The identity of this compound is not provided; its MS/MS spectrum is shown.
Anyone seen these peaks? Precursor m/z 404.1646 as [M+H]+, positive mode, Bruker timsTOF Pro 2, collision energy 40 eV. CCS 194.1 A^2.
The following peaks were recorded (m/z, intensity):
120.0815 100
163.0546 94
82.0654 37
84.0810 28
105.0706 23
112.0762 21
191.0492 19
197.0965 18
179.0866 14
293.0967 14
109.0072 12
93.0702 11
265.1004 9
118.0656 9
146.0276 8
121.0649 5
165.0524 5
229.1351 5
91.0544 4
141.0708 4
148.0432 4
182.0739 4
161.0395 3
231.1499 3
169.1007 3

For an [M+H]+ ion, the uncharged species has mass 404.1646 - 1.0073 = 403.1573 Da.
Taking C20H25N3O4S from the 120 candidates at 10 ppm (+1.9 ppm error, RDBE 10).
Annotated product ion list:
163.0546 C13H7+, loss of C7H19N3O4S
120.0815 C8H10N+, loss of C12H16N2O4S
105.0706 C8H9+, loss of C12H17N3O4S
84.0810 C5H10N+, loss of C15H16N2O4S; tetrahydropyridinium (piperidine type)
82.0654 C5H8N+, loss of C15H18N2O4S
Structural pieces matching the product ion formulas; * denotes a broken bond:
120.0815 *Cc1ccccc1CN*
105.0706 *Cc1ccccc1C*
84.0810 *C1CCN(*)CC1
82.0654 *C1CCN(*)CC1
In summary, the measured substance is NS(=O)(=O)N1CCC(C(=O)NCc2ccccc2COc2ccccc2)CC1, of composition C20H25N3O4S.
